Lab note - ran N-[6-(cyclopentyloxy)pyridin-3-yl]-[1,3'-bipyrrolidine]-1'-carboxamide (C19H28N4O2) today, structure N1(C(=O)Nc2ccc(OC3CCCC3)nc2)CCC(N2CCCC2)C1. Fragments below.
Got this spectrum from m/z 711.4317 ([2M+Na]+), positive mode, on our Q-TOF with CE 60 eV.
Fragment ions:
[163.1212, 100]
[227.0820, 29]
[245.0935, 24]
